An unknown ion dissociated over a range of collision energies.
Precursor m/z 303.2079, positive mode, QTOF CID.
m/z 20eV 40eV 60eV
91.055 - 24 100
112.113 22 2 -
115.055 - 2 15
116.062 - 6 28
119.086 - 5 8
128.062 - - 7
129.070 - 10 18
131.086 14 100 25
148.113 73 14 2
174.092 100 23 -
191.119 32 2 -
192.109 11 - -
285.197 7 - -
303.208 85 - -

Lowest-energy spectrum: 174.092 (C11H12NO+) on top. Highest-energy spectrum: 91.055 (C7H7+) on top.
adduct	[M+H]+
formula	C18H26N2O2
smiles	O=C(NC1CCCC1CCO)N1CCc2ccccc2CC1
